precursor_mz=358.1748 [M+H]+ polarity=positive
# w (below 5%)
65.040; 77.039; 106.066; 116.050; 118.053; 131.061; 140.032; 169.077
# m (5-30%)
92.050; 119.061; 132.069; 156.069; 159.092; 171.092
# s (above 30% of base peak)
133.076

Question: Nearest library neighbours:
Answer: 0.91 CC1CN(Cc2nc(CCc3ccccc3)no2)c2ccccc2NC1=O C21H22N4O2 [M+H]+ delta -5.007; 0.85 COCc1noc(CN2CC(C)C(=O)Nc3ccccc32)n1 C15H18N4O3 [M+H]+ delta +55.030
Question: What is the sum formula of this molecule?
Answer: C17H22F3N3O2
Question: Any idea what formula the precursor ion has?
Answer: C17H23F3N3O2+
Question: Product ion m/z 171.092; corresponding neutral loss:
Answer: C6H12F3NO2
Question: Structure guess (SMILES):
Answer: C(N(C(=O)CN1CC(C)C(=O)Nc2ccccc21)C(C)C)C(F)(F)F
Question: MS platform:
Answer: Bruker timsTOF Pro 2
Question: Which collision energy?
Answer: 60 eV
